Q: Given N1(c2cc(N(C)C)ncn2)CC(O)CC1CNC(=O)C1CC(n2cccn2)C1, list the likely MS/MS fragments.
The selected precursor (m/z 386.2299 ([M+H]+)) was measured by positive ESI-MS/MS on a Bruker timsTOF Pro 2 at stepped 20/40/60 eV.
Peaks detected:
95.0609 5 (C5H7N2+) / 121.0764 13 (C7H9N2+) / 149.0716 46 (C8H9N2O+) / 163.0983 5 (C8H11N4+) / 181.1092 6 (C8H13N4O+) / 203.1298 17 (C11H15N4+) / 221.1404 40 (C11H17N4O+) / 386.2304 100 (C19H28N7O2+)
Collision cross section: 195.5
